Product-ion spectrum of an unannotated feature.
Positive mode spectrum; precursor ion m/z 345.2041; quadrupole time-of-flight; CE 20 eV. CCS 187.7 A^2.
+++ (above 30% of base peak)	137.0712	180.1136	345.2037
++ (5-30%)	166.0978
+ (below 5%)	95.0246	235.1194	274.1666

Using [M+H]+, the arithmetic 345.2041 - 1.0073 gives 344.1968 Da for M.
Elemental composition C17H24N6O2 (+2.2 ppm, RDBE 9), picked from 38 formulas within 10 ppm.
Going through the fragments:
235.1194 C11H15N4O2+, loss of C6H10N2
180.1136 C9H14N3O+, loss of C8H11N3O
166.0978 C8H12N3O+, loss of C9H13N3O
137.0712 C7H9N2O+, loss of C10H16N4O
Fragment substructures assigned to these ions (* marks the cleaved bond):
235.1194 *C(=O)N1CCOC(c2ccnc(N(C)C)n2)C1
137.0712 *C(=O)c1cnn(CCC)c1
Assigned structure CCCn1cc(C(=O)N2CCOC(c3ccnc(N(C)C)n3)C2)cn1; molecular formula C17H24N6O2.
